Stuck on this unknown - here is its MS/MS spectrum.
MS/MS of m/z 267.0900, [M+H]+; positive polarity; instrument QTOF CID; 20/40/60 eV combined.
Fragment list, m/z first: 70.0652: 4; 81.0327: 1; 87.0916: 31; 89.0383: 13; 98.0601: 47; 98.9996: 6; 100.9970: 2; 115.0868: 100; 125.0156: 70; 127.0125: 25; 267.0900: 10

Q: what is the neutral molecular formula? C13H15ClN2O2
Annotated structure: CC1(NC(=O)Cc2cccc(Cl)c2)CCNC1=O
